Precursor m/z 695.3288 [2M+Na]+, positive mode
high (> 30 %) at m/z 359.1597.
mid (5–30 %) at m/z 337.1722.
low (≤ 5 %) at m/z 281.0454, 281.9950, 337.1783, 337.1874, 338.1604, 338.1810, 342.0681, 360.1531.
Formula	C18H20N6O
Fragments	359.1597 C18H20N6NaO+
Smiles	Cc1nc2ncnn2c(NC2CC(=O)N(Cc3ccccc3)C2)c1C
Name	1-benzyl-4-({5,6-dimethyl-[1,2,4]triazolo[1,5-a]pyrimidin-7-yl}amino)pyrrolidin-2-one
Instrument	Bruker timsTOF Pro 2
Collision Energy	20/40/60 eV combined
Ccs	254.2
